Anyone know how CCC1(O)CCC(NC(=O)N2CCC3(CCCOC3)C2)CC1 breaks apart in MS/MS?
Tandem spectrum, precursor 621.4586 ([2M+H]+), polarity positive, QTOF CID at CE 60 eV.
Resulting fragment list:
114.0555,9
138.0936,8
142.1225,7
168.1026,35
185.1278,24
293.2227,100
